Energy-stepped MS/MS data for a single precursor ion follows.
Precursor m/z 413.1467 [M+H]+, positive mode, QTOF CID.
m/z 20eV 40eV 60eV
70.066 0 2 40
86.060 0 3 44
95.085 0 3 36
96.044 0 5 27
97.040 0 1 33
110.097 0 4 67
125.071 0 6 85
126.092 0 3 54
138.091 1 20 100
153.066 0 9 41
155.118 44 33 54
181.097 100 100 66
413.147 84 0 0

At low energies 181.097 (C9H13N2O2+) dominates the spectrum; 138.091 (C8H12NO+) does so at high energies.
- what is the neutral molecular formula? C15H23F3N4O4S
- What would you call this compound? 2-oxo-N-(1-trifluoromethanesulfonylpiperidin-4-yl)-[1,3'-bipyrrolidine]-1'-carboxamide
- Proposed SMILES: O=C(NC1CCN(S(=O)(=O)C(F)(F)F)CC1)N1CCC(N2CCCC2=O)C1
